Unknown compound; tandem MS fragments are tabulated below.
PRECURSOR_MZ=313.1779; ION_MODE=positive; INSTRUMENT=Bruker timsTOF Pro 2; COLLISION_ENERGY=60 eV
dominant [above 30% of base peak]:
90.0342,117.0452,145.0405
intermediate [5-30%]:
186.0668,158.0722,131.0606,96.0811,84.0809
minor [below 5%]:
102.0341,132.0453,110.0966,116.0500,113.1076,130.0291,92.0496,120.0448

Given [M+H]+, one obtains M = 313.1779 - 1.0073 = 312.1706 Da.
Mass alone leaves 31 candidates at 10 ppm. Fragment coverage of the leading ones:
C13H21FN6O2 -1.2 ppm, 72%
C16H20N6O +2.4 ppm, 100%
C14H25N4O2P -2.8 ppm, 72%
C13H24N6OS -8.4 ppm, 72%
C16H20N6O accounts for the largest share of fragment intensity and is selected (+2.4 ppm, RDBE 10).
Consistent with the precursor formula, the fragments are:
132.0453 C8H6NO+, loss of C8H15N5
102.0341 C7H4N+, loss of C9H17N5O
96.0811 C6H10N+, loss of C10H11N5O
90.0342 C6H4N+, loss of C10H17N5O
84.0809 C5H10N+, loss of C11H11N5O
Compound: O=C(c1ccccc1-n1cnnn1)N1CCC(N2CCCC2)C1; Formula: C16H20N6O
Positional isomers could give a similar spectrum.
